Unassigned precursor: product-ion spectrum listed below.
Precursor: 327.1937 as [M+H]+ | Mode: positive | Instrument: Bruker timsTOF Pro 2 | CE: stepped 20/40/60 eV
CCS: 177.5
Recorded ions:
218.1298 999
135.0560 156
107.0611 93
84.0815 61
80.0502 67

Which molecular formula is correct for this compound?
C17H22N6O
Write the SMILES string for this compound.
O=C(c1c[nH]nc1C1CC1)N1CCCC1Cn1cc(C2CC2)nn1
